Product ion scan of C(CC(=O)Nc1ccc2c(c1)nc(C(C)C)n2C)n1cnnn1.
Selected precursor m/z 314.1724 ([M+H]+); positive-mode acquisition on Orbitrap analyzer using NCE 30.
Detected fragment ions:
strong (>30%): 188.1180 [C11H14N3+] 190.1337 [C11H16N3+] 244.1449 [C14H18N3O+] 286.1668
medium (5-30%): 202.1338 [C12H16N3+] 215.1292 216.1128 [C12H14N3O+] 226.1345 [C14H16N3+] 232.1552
